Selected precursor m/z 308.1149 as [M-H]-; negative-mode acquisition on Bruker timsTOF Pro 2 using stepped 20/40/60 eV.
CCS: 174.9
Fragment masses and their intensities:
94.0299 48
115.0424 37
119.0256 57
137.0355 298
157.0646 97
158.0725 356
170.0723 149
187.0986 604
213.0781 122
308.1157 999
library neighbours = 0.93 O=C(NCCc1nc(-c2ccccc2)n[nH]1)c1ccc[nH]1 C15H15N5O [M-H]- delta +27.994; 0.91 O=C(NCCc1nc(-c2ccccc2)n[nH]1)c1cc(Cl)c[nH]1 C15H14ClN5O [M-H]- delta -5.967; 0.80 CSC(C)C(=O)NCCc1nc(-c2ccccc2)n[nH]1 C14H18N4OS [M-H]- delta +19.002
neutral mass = 309.1226
formula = C16H15N5O2
precursor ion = C16H14N5O2-
fragments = 187.0986 C10H11N4-; 158.0725 C9H8N3-; 137.0355 C6H5N2O2-
smiles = c1cnc(C(=O)NCCc2nc(-c3ccccc3)n[nH]2)c(O)c1
